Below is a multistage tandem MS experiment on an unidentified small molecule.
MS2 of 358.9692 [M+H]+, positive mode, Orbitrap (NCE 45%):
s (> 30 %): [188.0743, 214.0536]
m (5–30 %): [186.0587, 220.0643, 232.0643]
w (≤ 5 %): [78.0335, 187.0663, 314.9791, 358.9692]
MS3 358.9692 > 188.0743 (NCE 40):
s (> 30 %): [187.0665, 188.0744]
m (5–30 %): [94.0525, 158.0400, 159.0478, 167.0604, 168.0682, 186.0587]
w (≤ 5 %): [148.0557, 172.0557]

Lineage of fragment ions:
C12H9FIN2O2+ -(CIO2)-> C11H9FN2+
Proposed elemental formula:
C12H8FIN2O2
What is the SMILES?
O=C(O)c1ccncc1Nc1ccc(I)cc1F
